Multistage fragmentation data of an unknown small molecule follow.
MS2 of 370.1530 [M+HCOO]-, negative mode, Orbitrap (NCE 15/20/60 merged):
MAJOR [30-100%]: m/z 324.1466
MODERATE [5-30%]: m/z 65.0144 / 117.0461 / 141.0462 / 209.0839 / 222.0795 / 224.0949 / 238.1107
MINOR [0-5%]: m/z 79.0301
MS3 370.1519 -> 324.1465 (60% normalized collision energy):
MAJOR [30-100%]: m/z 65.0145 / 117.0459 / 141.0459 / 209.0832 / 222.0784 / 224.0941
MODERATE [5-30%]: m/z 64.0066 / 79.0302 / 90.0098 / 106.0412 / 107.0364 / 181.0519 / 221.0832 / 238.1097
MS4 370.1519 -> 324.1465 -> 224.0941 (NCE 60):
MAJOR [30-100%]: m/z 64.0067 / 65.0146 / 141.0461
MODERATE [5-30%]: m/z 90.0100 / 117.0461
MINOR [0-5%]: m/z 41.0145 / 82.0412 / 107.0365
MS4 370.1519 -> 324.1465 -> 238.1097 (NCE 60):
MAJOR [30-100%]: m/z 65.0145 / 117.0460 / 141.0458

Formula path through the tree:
C18H20N5O4- -(CH2O2)-> C17H18N5O2- -(C5H8O2)-> C12H10N5-
C18H20N5O4- -(CH2O2)-> C17H18N5O2- -(C4H6O2)-> C13H12N5-
State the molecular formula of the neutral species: C17H19N5O2. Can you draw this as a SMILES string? Cc1nc(NCC2(O)CCOC2)c2cnn(-c3ccccc3)c2n1.
